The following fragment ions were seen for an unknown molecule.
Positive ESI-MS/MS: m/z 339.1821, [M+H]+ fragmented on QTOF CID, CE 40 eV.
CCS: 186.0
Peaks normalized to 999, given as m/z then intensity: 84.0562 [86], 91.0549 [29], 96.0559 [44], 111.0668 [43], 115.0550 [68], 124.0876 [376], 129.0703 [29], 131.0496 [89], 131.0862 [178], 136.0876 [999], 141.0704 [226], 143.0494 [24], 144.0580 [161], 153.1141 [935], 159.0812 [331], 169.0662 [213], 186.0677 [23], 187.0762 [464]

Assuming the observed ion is [M+H]+, M is 339.1821 - 1.0073 = 338.1748 Da.
38 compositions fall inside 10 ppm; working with C19H22N4O2 (+1.6 ppm; RDBE 11).
Fragment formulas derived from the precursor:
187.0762 C12H11O2+, loss of C7H12N4
169.0662 C12H9O+, loss of C7H14N4O
159.0812 C11H11O+, loss of C8H12N4O
153.1141 C7H13N4+, loss of C12H10O2
141.0704 C11H9+, loss of C8H14N4O2
136.0876 C7H10N3+, loss of C12H13NO2
131.0862 C10H11+, loss of C9H12N4O2
131.0496 C9H7O+, loss of C10H16N4O
124.0876 C6H10N3+, loss of C13H13NO2
Everything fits Cc1nnc(CNC(=O)C2CC23CCOc2ccccc23)n1C1CC1, a C19H22N4O2 molecule.
